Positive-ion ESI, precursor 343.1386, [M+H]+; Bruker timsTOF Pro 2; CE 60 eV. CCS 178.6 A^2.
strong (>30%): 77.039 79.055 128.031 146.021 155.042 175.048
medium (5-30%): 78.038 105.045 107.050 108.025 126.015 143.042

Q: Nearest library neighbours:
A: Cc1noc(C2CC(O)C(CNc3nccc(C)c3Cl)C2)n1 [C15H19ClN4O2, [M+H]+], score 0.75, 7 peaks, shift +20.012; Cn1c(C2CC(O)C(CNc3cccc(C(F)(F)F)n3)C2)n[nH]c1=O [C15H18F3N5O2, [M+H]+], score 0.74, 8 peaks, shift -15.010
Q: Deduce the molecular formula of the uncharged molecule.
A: C15H17F3N4O2
Q: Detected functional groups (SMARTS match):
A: alcohol; pyridine; trifluoromethyl
Q: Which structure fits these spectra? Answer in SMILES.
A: Cc1noc(C2CC(O)C(CNc3cccc(C(F)(F)F)n3)C2)n1
